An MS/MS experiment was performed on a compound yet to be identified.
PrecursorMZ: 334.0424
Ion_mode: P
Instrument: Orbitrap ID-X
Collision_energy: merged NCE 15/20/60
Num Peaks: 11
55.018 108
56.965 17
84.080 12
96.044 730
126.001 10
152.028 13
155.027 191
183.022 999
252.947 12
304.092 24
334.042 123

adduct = [M+H]+
neutral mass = 333.0354
precursor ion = C13H12N5O2S2+
fragments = 183.022 C7H7N2O2S+; 155.027 C6H7N2OS+
formula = C13H11N5O2S2
rdbe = 11
groups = amide; thioether; benzene ring; pyrimidine
smiles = Cc1cc(=O)nc(SCC(=O)Nc2cccc3nsnc23)[nH]1
name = N-(2,1,3-benzothiadiazol-4-yl)-2-[(4-hydroxy-6-methylpyrimidin-2-yl)sulfanyl]acetamide
